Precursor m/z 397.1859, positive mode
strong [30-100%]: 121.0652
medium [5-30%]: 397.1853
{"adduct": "[M+H]+", "neutral_mass": "396.1773", "formula": "C19H23F3N4O2", "smiles": "COc1ccc(Cn2ccc(NC(=O)N3CCC(C(F)(F)F)C3(C)C)n2)cc1", "instrument": "Bruker timsTOF Pro 2", "collision_energy": "20 eV", "ccs": "194.2"}
